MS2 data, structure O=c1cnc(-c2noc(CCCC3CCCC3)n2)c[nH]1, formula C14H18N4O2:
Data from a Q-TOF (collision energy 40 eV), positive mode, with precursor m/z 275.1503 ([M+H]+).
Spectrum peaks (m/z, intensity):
big peaks (above 30% of base peak)	77.039; 79.055; 93.071; 95.086 [C7H11+]; 121.102; 138.031
mid-size peaks (5-30%)	67.054 [C5H7+]; 69.070 [C5H9+]; 91.055; 120.020; 137.046 [C5H5N4O+]; 275.151 [C14H19N4O2+]
